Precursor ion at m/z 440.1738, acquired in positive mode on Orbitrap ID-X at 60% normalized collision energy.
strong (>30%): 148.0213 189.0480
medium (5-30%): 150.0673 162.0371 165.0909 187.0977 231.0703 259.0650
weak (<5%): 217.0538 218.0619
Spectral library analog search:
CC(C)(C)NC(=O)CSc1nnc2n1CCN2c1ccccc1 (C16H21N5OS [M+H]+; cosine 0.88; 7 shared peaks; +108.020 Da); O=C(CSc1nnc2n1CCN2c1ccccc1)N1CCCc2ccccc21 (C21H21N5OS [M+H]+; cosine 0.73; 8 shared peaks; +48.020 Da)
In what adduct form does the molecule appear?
[M+H]+
Computed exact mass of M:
439.1678
Identify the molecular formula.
C22H25N5O3S
Proposed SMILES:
COc1ccc(CCNC(=O)CSc2nnc3n2CCN3c2ccccc2)cc1OC
